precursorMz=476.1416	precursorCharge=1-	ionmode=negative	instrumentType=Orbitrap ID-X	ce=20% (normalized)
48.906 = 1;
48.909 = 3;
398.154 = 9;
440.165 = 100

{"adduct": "[M+Cl]-", "candidate_formulas": "C23H27N3O4S (-0.1 ppm), C15H31N5O6S2 (+1.4 ppm), C14H26F6N5O2P (-1.4 ppm), C18H28ClN7O2S (+1.9 ppm), C14H26F3N9S2 (+3.9 ppm); 93 CHNOPSFCl formulas within 5 ppm", "formula": "C23H27N3O4S", "neutral_losses": "ClH (hydrogen chloride) to 440.165", "rdbe": "12", "name": "N-(3-ETHYL-4-{4-METHYL-3-[(2,4,6-TRIMETHYLPHENYL)SULFAMOYL]PHENYL}-1,2-OXAZOL-5-YL)ACETAMIDE", "smiles": "CCc1noc(NC(C)=O)c1-c1ccc(C)c(S(=O)(=O)Nc2c(C)cc(C)cc2C)c1"}
